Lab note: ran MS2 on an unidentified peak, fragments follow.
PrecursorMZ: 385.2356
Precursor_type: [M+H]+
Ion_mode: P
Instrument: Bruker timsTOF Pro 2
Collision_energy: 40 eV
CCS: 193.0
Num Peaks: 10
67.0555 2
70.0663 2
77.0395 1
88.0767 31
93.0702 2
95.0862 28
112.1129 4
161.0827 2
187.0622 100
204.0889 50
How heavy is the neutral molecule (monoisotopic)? 384.2274. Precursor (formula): C20H29N6O2+. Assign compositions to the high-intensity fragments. 204.0889 C9H10N5O+, 187.0622 C9H7N4O+, 112.1129 C7H14N+, 95.0862 C7H11+, 88.0767 C4H10NO+. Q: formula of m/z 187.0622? C9H7N4O+. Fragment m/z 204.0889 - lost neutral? C11H19NO. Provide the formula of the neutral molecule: C20H28N6O2. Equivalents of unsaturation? 10. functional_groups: tertiary amine; urea; benzene ring; morpholine. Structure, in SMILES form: O=C(NCC1(N2CCOCC2)CCCCC1)Nc1cnn(-c2ccccc2)n1.
